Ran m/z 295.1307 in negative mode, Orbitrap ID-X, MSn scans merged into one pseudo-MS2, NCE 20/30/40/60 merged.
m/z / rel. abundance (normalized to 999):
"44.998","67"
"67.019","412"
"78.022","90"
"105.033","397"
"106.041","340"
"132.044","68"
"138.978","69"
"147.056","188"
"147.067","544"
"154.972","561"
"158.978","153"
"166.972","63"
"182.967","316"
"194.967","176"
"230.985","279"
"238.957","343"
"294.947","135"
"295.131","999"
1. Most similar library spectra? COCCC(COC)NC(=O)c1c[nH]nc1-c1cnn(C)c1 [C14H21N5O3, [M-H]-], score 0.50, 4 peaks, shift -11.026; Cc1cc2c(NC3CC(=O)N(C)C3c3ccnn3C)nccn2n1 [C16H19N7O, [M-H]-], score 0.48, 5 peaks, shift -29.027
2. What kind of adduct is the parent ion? [M-H]-
3. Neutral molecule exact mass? 296.1386
4. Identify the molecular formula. C15H16N6O
5. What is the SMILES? O=C(Nc1cnc2n[nH]c(C)c2c1)C1CCn2cncc2C1
